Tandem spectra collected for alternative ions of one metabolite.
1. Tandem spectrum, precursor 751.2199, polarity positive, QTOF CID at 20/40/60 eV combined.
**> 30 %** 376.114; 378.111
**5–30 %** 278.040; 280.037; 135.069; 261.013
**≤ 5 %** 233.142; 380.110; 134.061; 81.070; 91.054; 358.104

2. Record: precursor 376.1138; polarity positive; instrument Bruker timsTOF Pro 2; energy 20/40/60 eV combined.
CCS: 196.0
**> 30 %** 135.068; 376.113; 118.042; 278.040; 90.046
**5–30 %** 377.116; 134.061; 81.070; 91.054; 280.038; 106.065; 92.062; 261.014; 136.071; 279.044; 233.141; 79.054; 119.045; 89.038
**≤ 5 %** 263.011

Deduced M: 375.1063 from 751.2199 as [2M+H]+, 375.1065 from 376.1138 as [M+H]+.
Question: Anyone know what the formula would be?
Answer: C20H22ClNO2S
Question: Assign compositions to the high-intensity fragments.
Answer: from the [2M+H]+ precursor, 376.114 C20H23ClNO2S+; 278.040 C14H13ClNOS+; 134.061 C8H8NO+
Question: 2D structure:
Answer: O=C(NC1CCC(O)CC1)c1ccc(CSc2ccc(Cl)cc2)cc1
